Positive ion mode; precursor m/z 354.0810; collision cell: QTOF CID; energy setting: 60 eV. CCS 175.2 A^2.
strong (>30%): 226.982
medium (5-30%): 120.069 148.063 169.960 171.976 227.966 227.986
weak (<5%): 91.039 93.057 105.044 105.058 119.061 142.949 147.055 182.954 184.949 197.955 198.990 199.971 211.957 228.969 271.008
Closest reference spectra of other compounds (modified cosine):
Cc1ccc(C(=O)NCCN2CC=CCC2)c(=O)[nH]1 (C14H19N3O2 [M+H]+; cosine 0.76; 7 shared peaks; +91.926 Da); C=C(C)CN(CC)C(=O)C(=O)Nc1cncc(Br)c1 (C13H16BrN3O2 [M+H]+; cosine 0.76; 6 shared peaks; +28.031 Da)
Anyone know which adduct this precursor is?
[M+H]+
Which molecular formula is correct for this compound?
C15H20BrN3O2
Give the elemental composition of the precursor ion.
C15H21BrN3O2+
Assign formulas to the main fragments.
227.966 C8H7BrNO2+; 226.982 C8H8BrN2O+; 169.960 C6H5BrN+
What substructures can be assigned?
amide, tertiary amine, pyridine, aryl bromide
Proper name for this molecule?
5-bromo-1,6-dimethyl-2-oxo-N-[2-(1,2,3,6-tetrahydropyridin-1-yl)ethyl]-1,2-dihydropyridine-3-carboxamide
Translate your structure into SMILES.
Cn1c(C)c(Br)cc(C(=O)NCCN2CC=CCC2)c1=O
